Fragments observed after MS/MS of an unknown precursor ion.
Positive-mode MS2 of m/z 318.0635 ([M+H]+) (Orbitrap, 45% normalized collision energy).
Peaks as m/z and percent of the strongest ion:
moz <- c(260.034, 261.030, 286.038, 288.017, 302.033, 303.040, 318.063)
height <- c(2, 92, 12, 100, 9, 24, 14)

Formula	C15H12ClN3O3
Smiles	COc1c(Cl)cc(-c2nc3ncccc3o2)cc1NC(C)=O
